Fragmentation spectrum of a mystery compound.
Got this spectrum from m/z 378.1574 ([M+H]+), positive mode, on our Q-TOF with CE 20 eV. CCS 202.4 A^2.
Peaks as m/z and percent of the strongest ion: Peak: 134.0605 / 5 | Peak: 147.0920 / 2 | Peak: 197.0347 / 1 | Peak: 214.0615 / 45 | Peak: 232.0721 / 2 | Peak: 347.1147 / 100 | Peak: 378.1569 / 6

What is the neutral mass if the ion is [M+H]+? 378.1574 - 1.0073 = 377.1501 Da.
The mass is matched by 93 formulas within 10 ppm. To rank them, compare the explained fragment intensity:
C17H20FN5O4 +0.5 ppm, 100%
C18H24N3O4P -0.8 ppm, 100%
C15H22F3N5OS +1.1 ppm, 100%
C12H24ClN9OS -3.1 ppm, 100%
C20H19N5O3 +3.5 ppm, 100%
Tied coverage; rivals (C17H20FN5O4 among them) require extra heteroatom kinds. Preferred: C20H19N5O3, +3.5 ppm, RDBE 14.
Formulas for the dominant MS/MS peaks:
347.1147 C19H15N4O3+, loss of methylamine (CH5N)
214.0615 C11H8N3O2+, loss of C9H12N2O
134.0605 C8H8NO+, loss of C12H12N4O2
Explained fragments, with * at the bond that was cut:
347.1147 *C(=O)c1ccc(C)c(NC(=O)c2cc(C(N)=O)n(-c3ccccc3)n2)c1
214.0615 *C(=O)c1cc(C(N)=O)n(-c2ccccc2)n1
The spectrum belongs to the C20H19N5O3 compound CNC(=O)c1ccc(C)c(NC(=O)c2cc(C(N)=O)n(-c3ccccc3)n2)c1.
